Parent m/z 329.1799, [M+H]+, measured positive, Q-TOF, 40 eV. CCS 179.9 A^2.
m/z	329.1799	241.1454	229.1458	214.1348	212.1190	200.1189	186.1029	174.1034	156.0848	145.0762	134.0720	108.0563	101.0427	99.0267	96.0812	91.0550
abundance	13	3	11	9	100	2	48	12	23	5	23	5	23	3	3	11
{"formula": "C18H24N4S", "smiles": "c1cccc(Cc2nnc3n2CC(NC2CCSCC2)CC3)c1"}
